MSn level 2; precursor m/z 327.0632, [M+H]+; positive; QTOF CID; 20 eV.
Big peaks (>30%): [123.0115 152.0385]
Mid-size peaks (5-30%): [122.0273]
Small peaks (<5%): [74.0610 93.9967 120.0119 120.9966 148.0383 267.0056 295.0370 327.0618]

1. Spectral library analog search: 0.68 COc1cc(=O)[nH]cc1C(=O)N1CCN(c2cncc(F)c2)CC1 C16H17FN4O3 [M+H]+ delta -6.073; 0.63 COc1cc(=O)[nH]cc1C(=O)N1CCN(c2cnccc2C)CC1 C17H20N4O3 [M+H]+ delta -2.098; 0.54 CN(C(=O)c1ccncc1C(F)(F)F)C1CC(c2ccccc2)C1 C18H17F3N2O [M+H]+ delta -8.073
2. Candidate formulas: C6H17ClF2N6OS2 (-0.8 ppm), C10H18ClF3O4S (-2.2 ppm), C11H13F3N2O4S (+3.4 ppm), C8H9F3N6O5 (-8.4 ppm); 106 CHNOPSFCl formulas within 10 ppm
3. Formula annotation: C11H13F3N2O4S
4. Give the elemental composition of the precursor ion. C11H14F3N2O4S+
5. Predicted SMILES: COCCS(=O)(=O)NCC(=O)Nc1ccc(F)c(F)c1F
